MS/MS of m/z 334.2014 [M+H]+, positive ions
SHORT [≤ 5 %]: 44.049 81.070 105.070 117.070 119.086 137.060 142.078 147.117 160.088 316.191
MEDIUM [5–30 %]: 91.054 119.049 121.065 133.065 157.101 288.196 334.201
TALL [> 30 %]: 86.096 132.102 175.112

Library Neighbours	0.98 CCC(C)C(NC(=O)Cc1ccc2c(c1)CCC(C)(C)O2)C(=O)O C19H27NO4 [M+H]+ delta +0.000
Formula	C19H27NO4
Diagnostic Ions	91.054 = benzyl/tropylium; 86.096 = leucine/isoleucine immonium
Class	Organic acids and derivatives / Carboxylic acids and derivatives
Groups	carboxylic acid; amide; benzene ring
Smiles	CC(C)CC(NC(=O)Cc1ccc2c(c1)CCC(C)(C)O2)C(=O)O
Instrument	Orbitrap ID-X
Collision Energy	merged NCE 20/30/60
